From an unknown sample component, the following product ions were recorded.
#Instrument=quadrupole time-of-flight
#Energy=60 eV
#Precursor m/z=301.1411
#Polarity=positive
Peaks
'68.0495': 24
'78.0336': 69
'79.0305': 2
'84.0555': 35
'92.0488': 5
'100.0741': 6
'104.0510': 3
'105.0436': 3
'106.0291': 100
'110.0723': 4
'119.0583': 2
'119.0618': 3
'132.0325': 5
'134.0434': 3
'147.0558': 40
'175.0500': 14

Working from [M+H]+: M = 301.1411 - 1.0073 = 300.1338 Da.
Accurate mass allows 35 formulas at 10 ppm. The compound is C14H16N6O2 (+1.2 ppm, 10 rings plus double bonds).
Product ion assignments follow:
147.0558 C8H7N2O+, loss of C6H10N4O
110.0723 C5H8N3+, loss of C9H9N3O2
84.0555 C3H6N3+, loss of C11H11N3O2
68.0495 C4H6N+, loss of C10H11N5O2
Cleavage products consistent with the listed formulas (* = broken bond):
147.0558 *c1cc(C)nc2onc(C)c12
110.0723 *CCCn1cncn1
84.0555 *Cn1cncn1
These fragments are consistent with 3,6-dimethyl-N-[3-(1H-1,2,4-triazol-1-yl)propyl]-[1,2]oxazolo[5,4-b]pyridine-4-carboxamide, C14H16N6O2 (c1(C)cc(C(=O)NCCCn2cncn2)c2c(C)noc2n1).
